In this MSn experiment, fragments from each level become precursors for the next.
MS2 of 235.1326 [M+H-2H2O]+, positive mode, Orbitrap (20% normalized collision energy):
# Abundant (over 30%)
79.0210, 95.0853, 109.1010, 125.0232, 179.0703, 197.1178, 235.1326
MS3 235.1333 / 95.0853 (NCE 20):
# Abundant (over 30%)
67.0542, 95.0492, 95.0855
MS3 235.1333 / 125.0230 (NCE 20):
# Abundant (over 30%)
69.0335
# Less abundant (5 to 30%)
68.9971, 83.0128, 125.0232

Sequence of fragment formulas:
C14H19O3+, minus C7H8O3 gives C7H11+
C14H19O3+, minus C8H14 gives C6H5O3+
Composition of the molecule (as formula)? C14H22O5. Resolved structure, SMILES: Cc1c(O)cc(CC(O)C(C)C(O)C(C)C)oc1=O.
